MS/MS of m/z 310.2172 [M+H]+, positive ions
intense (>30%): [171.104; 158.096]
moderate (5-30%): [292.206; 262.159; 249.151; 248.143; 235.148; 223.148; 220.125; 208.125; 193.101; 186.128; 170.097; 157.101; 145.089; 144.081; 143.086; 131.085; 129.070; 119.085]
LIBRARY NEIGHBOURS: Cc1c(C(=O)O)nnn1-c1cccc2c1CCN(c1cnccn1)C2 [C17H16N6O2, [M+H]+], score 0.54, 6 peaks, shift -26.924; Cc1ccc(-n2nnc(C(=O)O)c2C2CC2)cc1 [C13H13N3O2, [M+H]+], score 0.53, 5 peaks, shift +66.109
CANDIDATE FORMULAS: C18H28FNO2 (-1.6 ppm), C21H27NO (+2.1 ppm), C11H25F2N7O (+3.4 ppm); 6 CHNOPSFCl formulas within 5 ppm
FORMULA: C21H27NO
SMILES: Cc1cc(C)cc(C(O)(c2cc(C)cc(C)c2)C2CCCN2)c1
INSTRUMENT: Orbitrap ID-X
COLLISION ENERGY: NCE 60%
